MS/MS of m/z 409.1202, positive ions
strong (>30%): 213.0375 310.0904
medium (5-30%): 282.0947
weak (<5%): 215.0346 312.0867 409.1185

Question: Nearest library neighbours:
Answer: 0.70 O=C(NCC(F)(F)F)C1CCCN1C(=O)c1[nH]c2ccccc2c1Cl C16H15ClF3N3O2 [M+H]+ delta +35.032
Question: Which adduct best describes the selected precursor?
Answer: [M+H]+
Question: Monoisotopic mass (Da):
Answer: 408.1119
Question: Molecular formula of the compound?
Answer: C20H19F3N2O2S
Question: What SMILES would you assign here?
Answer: O=C(NCC(F)(F)F)C1CCCN1C(=O)c1cc2c(s1)-c1ccccc1CC2
Question: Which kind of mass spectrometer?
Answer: Bruker timsTOF Pro 2
Question: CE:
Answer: 20 eV
Question: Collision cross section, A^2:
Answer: 196.1
